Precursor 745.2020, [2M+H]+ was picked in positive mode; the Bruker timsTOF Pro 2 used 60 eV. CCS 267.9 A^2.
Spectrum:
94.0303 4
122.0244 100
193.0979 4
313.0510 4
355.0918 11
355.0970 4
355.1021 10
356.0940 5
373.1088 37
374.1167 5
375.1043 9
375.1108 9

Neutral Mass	372.0989
Precursor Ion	C36H35Cl2N8O6+
Fragments	193.0979 C10H13N2O2+, 122.0244 C6H4NO2+, 94.0303 C5H4NO+
Formula	C18H17ClN4O3
Rdbe	12
Groups	amide, benzene ring, pyridine, pyrimidine, aryl chloride
Smiles	CCCN(Cc1nc2cc(Cl)ccc2c(=O)[nH]1)C(=O)c1cc[nH]c(=O)c1
